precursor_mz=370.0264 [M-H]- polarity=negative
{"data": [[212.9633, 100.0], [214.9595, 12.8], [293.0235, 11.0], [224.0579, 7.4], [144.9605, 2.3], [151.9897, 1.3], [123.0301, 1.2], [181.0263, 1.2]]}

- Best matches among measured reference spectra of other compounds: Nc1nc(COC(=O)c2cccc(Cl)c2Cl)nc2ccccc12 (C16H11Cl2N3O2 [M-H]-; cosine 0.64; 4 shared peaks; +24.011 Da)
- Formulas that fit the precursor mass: C17H11Cl2N5O (-1.0 ppm), C14H15FN3O2PS2 (+2.5 ppm), C9H9ClF3N7O4 (-5.4 ppm); 159 CHNOPSFCl formulas within 10 ppm
- Elemental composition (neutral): C17H11Cl2N5O
- What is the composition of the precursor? C17H10Cl2N5O-
- Propose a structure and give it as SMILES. Cc1nc(NC(=O)c2ccc(Cl)cc2Cl)n(-c2ccc(C#N)cc2)n1
- Instrument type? Bruker timsTOF Pro 2
- Which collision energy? 40 eV
- CCS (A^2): 184.8
